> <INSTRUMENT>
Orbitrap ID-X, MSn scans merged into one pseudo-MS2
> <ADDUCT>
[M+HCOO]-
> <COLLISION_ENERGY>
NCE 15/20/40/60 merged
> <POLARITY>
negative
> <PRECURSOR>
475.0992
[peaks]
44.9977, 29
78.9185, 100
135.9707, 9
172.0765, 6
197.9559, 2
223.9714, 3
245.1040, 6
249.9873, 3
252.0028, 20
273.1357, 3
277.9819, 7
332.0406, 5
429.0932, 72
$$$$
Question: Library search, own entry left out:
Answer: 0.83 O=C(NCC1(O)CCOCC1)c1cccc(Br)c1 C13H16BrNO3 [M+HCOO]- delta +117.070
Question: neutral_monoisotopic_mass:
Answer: 430.1004
Question: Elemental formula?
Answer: C20H23BrN4O2
Question: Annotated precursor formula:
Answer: C21H24BrN4O4-
Question: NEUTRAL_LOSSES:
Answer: CH2O2 (formic acid from the adduct) to 429.0932
Question: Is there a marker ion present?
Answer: 78.9185 = bromide
Question: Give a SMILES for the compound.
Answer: O=C(NCc1cnc2n1CCCC2)C1CCCN1C(=O)c1ccc(Br)cc1
